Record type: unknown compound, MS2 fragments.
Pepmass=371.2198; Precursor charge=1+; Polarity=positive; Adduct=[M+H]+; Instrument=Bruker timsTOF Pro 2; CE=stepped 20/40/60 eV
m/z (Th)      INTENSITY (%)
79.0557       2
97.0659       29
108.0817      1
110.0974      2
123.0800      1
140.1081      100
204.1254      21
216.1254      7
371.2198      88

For [M+H]+ the neutral molecule weighs 371.2198 - 1.0073 = 370.2125.
At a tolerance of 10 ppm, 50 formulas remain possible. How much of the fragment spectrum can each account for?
C16H27FN6O3 -0.9 ppm, 100%
C19H26N6O2 +2.2 ppm, 100%
C17H31N4O3P -2.3 ppm, 100%
C18H31ClN4O2 -2.8 ppm, 100%
Fragment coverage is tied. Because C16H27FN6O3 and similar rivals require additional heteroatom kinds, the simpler C19H26N6O2 is chosen (+2.2 ppm; RDBE 10).
Reading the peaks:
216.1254 C11H14N5+, loss of C8H13NO2
204.1254 C10H14N5+, loss of C9H13NO2
140.1081 C8H14NO+, loss of C11H13N5O
97.0659 C6H9O+, loss of C13H18N6O
The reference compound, Cc1cc(C)nc(-n2nc(C)cc2NC(=O)CN2CCC3(CCOC3)C2)n1, has the formula C19H26N6O2.
